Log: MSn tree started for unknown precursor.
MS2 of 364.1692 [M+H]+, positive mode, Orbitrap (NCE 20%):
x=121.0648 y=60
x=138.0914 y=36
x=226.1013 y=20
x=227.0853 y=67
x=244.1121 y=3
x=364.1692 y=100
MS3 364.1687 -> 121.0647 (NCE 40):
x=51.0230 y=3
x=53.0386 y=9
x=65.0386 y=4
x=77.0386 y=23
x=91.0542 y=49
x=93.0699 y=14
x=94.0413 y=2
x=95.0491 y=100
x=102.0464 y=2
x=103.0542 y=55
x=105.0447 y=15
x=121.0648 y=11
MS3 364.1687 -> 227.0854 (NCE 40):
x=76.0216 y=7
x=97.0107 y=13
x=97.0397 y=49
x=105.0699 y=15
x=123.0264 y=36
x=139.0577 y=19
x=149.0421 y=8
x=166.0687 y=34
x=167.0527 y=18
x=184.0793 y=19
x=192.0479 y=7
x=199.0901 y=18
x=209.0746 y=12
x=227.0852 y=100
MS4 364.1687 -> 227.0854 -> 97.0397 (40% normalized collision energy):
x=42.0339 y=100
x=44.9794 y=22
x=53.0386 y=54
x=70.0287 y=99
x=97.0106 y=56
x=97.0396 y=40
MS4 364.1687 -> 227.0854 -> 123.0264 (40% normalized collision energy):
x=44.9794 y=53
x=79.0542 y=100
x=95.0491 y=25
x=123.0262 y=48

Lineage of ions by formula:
C18H26N3O3S+ -(C10H17N3O2S)-> C8H9O+
1. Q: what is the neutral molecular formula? C18H25N3O3S
2. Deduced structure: O=C(CCCCC1SCC2NC(=O)NC21)NCCc1ccc(O)cc1
3. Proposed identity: Biotinyl tyramide
